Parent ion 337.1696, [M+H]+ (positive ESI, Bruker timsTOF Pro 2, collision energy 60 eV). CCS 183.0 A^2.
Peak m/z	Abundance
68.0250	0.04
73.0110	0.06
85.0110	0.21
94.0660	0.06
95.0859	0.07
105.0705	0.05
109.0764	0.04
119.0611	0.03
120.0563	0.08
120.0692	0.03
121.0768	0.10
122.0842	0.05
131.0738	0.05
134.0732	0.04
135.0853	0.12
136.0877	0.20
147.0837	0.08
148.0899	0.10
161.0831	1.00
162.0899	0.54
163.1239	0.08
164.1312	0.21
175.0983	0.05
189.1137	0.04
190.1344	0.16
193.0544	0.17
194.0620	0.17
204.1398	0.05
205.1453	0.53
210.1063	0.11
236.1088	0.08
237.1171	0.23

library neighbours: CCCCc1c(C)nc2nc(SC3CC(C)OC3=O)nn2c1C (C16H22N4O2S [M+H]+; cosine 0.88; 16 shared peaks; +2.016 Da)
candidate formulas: C16H30ClO3P (+0.6 ppm), C16H24N4O2S (+1.0 ppm), C11H19F3N8O (-3.2 ppm), C11H25ClN8S (+3.5 ppm); 43 CHNOPSFCl formulas within 10 ppm
formula: C16H24N4O2S
precursor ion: C16H25N4O2S+
fragments: 237.1171 C11H17N4S+; 205.1453 C11H17N4+; 161.0831 C8H9N4+
smiles: CCCCc1c(C)nc2nc(SCC3CCOCO3)nn2c1C
